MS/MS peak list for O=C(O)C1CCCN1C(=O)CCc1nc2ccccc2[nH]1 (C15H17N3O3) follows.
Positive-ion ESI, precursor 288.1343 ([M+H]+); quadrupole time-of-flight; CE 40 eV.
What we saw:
ion 173.0716: 100
ion 131.0606: 80
ion 145.0766: 39
ion 70.0654: 4
ion 191.0826: 4
CCS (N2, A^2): 165.3
